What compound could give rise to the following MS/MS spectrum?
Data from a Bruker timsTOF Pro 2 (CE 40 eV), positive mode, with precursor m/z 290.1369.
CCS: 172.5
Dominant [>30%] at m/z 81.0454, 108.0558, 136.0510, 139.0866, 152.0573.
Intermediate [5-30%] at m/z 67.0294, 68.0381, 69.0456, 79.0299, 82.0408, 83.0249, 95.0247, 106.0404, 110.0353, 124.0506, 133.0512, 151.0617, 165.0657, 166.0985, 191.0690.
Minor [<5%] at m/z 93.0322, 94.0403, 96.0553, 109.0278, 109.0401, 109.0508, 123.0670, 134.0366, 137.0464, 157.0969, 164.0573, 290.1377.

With [M+H]+ as the ion type, we get M = 290.1369 - 1.0073 = 289.1296.
My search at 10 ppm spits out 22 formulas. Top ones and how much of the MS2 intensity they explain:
C9H16FN7O3 -0.8 ppm, 99%
C10H20N5O3P -2.6 ppm, 98%
C12H15N7O2 +3.1 ppm, 100%
C9H19N7O2S -8.5 ppm, 96%
Tied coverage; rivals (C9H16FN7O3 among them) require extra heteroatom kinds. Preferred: C12H15N7O2, +3.1 ppm, RDBE 9.
Identify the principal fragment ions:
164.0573 C6H6N5O+, loss of C6H10N2O
152.0573 C5H6N5O+, loss of C7H10N2O
139.0866 C7H11N2O+, loss of C5H5N5O
109.0401 C5H5N2O+, loss of C7H11N5O
83.0249 C3H3N2O+, loss of C9H13N5O
81.0454 C4H5N2+, loss of C8H11N5O2
79.0299 C4H3N2+, loss of C8H13N5O2
67.0294 C3H3N2+, loss of C9H13N5O2
Fragment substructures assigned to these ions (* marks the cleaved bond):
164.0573 *Cn1cnc2c(nnn2C)c1=O
152.0573 *n1cnc2c(nnn2C)c1=O
139.0866 *Cc1noc(C(C)(C)C)n1
83.0249 *Cc1noc(*)n1
This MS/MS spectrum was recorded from Cn1nnc2c(=O)n(Cc3noc(C(C)(C)C)n3)cnc21, which has the formula C12H15N7O2.
